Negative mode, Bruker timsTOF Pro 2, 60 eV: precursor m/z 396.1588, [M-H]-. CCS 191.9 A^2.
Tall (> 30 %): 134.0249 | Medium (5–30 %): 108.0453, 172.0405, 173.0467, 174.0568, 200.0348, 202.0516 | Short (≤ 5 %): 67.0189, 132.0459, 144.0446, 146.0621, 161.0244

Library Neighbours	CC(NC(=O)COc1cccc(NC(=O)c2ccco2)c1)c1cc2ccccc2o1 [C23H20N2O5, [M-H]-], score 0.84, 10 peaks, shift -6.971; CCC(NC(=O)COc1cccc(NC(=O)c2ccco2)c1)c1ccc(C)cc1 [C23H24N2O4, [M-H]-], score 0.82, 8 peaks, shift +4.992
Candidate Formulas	C11H21F6N7O2 (0.0 ppm), C13H25ClF5N5O (-1.8 ppm), C21H23N3O5 (+5.8 ppm); 102 CHNOPSFCl formulas within 10 ppm
Formula	C21H23N3O5
Smiles	O=C(Nc1cccc(OCC(=O)N2CCCC2C(=O)NC2CC2)c1)c1ccco1
